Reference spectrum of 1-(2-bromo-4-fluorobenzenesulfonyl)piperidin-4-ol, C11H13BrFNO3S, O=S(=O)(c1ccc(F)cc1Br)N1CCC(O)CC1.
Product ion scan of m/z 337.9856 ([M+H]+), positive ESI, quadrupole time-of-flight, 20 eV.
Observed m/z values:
      M/Z    Int. %
-------------------
 265.9293       100
 319.9753       100
 337.9859        83
 236.9030        24
 100.0764        15
 266.9262         4
